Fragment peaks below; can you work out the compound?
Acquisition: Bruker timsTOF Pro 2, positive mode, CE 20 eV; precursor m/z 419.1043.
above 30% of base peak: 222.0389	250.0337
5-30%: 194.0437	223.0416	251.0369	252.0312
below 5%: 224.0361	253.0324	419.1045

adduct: [M+H]+
neutral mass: 418.0963
precursor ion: C21H18F3N2O2S+
fragments: 250.0337 C12H9FNO2S+, 194.0437 C10H9FNS+
formula: C21H17F3N2O2S
rdbe: 13
groups: amide; benzene ring; thiazole; aryl fluoride
smiles: Cc1sc(=O)n(CC(=O)N2CCCc3c(F)cc(F)cc32)c1-c1ccc(F)cc1
